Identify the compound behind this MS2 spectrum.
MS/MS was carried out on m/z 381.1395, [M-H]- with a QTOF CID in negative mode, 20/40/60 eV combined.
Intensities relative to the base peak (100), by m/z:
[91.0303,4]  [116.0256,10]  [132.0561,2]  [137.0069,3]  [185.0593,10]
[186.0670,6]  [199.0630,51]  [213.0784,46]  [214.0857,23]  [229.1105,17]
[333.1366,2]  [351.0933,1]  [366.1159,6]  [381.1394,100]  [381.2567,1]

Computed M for [M-H]-: 381.1395 + 1.0073 = 382.1468
Elemental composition C20H22N4O2S (+1.1 ppm, RDBE 12), picked from 113 formulas within 10 ppm.
Key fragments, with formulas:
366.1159 C19H18N4O2S-, loss of a methyl radical (CH3)
229.1105 C12H13N4O-, loss of C8H8OS
213.0784 C11H9N4O-, loss of C9H12OS
199.0630 C10H7N4O-, loss of C10H14OS
186.0670 C10H8N3O-, loss of C10H13NOS
Here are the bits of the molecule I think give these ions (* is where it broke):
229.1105 *CN(C)c1ccc(-c2nc(C)cc(=O)[nH]2)cn1
213.0784 *N(C)c1ccc(-c2nc(C)cc(=O)[nH]2)cn1
186.0670 *c1ccc(-c2nc(C)cc(=O)[nH]2)cn1
Pretty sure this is COc1cc(CN(C)c2ccc(-c3nc(C)cc(=O)[nH]3)cn2)ccc1SC - formula checks out as C20H22N4O2S.
